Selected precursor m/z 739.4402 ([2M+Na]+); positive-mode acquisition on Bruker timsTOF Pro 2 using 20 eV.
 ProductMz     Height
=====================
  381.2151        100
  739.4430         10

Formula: C21H30N2O3
Fragments: 381.2151 C21H30N2NaO3+
Rdbe: 8
